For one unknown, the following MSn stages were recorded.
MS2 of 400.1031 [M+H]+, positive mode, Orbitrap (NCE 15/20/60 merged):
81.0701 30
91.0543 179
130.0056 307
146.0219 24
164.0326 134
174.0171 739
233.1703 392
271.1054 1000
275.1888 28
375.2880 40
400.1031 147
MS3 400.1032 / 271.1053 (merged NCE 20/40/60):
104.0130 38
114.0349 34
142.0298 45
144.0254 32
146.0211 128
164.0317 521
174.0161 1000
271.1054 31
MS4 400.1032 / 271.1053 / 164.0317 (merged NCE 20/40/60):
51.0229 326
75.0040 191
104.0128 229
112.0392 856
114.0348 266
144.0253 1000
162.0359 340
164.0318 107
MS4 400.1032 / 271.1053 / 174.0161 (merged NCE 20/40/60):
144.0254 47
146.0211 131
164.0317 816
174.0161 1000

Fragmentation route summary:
C18H18ClF3N3O2+, minus C5H4ClNO gives C13H14F3N2O+, minus C6H11N gives C7H3F3NO+
Formula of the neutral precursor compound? C18H17ClF3N3O2
Suggested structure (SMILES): O=C(c1ccc(C(F)(F)F)nc1)N1CCC(COc2ccncc2Cl)CC1
